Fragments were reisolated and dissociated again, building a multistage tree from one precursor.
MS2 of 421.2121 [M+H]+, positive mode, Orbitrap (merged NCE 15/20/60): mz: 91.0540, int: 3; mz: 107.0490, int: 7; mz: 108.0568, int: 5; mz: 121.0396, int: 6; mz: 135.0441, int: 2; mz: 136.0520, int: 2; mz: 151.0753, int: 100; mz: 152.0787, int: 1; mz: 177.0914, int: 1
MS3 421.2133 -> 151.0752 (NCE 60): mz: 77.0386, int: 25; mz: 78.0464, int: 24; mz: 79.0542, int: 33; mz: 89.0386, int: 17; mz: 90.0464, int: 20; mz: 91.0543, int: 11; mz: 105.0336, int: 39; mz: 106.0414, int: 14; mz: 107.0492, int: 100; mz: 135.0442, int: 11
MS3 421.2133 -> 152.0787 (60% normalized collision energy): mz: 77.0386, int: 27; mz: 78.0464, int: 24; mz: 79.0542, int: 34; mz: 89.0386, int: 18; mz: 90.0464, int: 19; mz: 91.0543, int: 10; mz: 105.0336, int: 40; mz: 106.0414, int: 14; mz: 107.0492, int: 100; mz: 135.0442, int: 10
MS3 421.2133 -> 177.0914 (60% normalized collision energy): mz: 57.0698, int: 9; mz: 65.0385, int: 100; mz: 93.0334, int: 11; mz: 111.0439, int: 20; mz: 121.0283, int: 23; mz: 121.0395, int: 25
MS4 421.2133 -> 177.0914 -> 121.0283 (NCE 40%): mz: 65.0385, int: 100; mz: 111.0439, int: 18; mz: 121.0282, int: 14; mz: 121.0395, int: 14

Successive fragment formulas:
C25H29N2O4+ -(C16H18N2O2)-> C9H11O2+
C25H29N2O4+ -(C14H16N2O2)-> C11H13O2+ -(C4H8)-> C7H5O2+
What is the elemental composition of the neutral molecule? C25H28N2O4
Translate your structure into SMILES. COc1ccc(CN(C(=O)c2ccc(OCC(C)C)cc2)c2ccccn2)cc1OC
